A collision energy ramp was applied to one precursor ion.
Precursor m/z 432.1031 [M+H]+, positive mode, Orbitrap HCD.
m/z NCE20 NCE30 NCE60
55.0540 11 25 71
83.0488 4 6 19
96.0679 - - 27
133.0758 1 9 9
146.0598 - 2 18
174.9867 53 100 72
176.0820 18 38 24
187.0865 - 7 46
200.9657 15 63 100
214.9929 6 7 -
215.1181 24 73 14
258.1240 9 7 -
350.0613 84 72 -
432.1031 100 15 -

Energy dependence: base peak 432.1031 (C19H23BrN5O2+) at low CE -> 200.9657 (C6H6BrN2O+) at high CE.
fragments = 350.0613 C14H17BrN5O+; 215.1181 C13H15N2O+; 200.9657 C6H6BrN2O+; 187.0865 C11H11N2O+; 176.0820 C9H10N3O+; 174.9867 C5H8BrN2+; 146.0598 C9H8NO+; 96.0679 C5H8N2+
formula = C19H22BrN5O2
smiles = CC(=NNC(=O)c1c(Br)c(C)nn1C)c1cccc(NC(=O)C2CCC2)c1
